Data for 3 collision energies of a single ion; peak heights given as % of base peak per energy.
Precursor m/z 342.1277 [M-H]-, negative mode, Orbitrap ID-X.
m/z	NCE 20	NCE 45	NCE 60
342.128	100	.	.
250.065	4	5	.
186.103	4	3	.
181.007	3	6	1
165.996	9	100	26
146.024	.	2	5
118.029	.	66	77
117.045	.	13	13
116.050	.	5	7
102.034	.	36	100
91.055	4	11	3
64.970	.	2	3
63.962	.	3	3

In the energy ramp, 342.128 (C18H20N3O2S-) starts as the base peak and 102.034 (C7H4N-) ends as it.
- Note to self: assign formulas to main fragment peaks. 165.996 C7H4NO2S-, 102.034 C7H4N-, 91.055 C7H7-
- Which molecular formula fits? C18H21N3O2S
- Give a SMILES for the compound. CN(C)CC(Cc1ccccc1)NS(=O)(=O)c1ccc(C#N)cc1
